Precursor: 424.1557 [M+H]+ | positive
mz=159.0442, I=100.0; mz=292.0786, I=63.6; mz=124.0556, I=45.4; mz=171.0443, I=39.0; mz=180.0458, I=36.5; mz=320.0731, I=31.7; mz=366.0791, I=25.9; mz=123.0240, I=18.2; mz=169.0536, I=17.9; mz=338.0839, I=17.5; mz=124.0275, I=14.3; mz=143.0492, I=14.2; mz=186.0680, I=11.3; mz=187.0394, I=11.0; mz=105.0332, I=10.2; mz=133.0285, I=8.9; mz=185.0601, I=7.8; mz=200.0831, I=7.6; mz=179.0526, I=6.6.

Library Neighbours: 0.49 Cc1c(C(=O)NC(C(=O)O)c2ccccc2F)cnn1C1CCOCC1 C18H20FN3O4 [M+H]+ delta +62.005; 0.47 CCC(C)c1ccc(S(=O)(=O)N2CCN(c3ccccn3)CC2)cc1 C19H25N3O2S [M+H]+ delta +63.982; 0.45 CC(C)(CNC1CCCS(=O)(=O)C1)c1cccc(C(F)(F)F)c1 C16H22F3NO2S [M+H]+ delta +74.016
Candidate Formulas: C15H24F2N5O5P (+0.3 ppm), C24H22FNO5 (+0.5 ppm), C18H23FN5O4P (+3.0 ppm), C18H31FNO3PS2 (+4.1 ppm); 85 CHNOPSFCl formulas within 5 ppm
Formula: C24H22FNO5
Precursor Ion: C24H23FNO5+
Smiles: CCOc1c2c(c(OCC)c3ccccc13)C(=O)N(c1ccc(CC(=O)O)c(F)c1)C2
Instrument: Orbitrap ID-X
Collision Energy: 60% (normalized)
